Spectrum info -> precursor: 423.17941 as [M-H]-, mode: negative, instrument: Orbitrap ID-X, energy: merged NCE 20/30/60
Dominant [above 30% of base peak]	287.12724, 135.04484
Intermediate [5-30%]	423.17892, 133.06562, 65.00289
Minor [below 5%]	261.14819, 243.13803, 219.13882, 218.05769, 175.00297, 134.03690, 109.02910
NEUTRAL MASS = 424.1886
PRECURSOR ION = C25H27O6-
FRAGMENTS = 287.12724 C17H19O4-, 261.14819 C16H21O3-, 135.04484 C8H7O2-
FORMULA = C25H28O6
GROUPS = ketone; phenol; benzene ring; prenyl
SMILES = CC(C)=CCc1c(O)c(CC=C(C)C)c2c(c1O)C(=O)CC(c1cc(O)cc(O)c1)O2
NAME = Monotesone B
